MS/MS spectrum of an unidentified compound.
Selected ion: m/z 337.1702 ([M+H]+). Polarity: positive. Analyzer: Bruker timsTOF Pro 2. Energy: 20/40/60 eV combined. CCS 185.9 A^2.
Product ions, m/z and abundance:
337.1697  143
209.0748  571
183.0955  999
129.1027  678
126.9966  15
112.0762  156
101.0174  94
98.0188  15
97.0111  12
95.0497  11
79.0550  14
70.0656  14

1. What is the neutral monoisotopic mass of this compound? 336.1620
2. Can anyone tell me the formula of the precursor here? C16H25N4O2S+
3. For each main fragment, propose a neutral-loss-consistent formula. 209.0748 C10H13N2OS+, 183.0955 C9H15N2S+, 129.1027 C6H13N2O+, 112.0762 C6H10NO+, 101.0174 C3H5N2S+
4. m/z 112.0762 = C6H10NO+
5. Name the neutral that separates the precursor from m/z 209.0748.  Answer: C6H12N2O
6. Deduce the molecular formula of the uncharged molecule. C16H24N4O2S
7. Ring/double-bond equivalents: 7
8. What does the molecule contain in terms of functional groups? amide; urea; thiazole
9. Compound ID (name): 2-(3-{[(5-cyclohexyl-1,3-thiazol-2-yl)carbamoyl]amino}cyclobutyl)acetamide
10. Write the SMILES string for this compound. NC(=O)CC1CC(NC(=O)Nc2ncc(C3CCCCC3)s2)C1
